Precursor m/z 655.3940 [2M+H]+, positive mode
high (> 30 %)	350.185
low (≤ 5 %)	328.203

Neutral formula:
C19H25N3O2
Instrument:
Bruker timsTOF Pro 2
Collision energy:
stepped 20/40/60 eV
Collision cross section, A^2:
257.4
